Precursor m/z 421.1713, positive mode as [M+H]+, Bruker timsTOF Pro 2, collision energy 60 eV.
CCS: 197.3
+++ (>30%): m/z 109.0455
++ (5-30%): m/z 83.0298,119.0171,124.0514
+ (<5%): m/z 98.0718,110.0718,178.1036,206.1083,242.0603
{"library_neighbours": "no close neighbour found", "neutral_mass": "420.1631", "formula": "C20H25FN4O3S", "precursor_ion": "C20H26FN4O3S+", "fragments": "119.0171 C4H7O2S+, 109.0455 C7H6F+", "diagnostic_ions": "109.0455 = fluorobenzyl", "smiles": "Cc1cc(NC(=O)CN(Cc2cccc(F)c2)C2CC2)n(C2CCS(=O)(=O)C2)n1"}
